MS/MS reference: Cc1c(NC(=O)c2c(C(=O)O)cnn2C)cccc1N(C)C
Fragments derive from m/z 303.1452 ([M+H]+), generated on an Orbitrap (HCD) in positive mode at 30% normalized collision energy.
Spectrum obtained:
134.0970 3
135.0923 3
151.1235 2
153.0301 3
165.0068 3
177.1033 3
252.1021 2
260.1281 8
267.1255 3
270.1128 32
285.1365 100
288.1236 26
303.1472 43
